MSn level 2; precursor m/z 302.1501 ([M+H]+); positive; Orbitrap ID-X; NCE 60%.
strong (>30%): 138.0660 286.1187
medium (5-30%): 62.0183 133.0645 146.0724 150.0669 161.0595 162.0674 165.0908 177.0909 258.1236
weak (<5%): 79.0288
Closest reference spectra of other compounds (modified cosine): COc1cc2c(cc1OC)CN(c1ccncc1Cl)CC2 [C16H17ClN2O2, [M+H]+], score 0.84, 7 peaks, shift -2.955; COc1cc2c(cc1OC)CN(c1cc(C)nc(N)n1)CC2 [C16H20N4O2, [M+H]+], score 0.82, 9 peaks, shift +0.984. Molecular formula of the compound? C16H19N3O3. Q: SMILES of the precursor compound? COc1cc(N2CCc3cc(OC)c(OC)cc3C2)ncn1.
